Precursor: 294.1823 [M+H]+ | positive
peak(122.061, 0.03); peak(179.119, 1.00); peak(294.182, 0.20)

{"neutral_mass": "293.1739", "candidate_formulas": "C12H24FN3O4 (-0.2 ppm), C13H28NO4P (-1.9 ppm), C15H23N3O3 (+3.7 ppm); 14 CHNOPSFCl formulas within 10 ppm", "formula": "C15H23N3O3", "smiles": "CCC(NCc1cccc(OC)n1)C(=O)N1CCOCC1", "name": "2-{[(6-methoxypyridin-2-yl)methyl]amino}-1-(morpholin-4-yl)butan-1-one", "instrument": "Bruker timsTOF Pro 2", "collision_energy": "20 eV"}
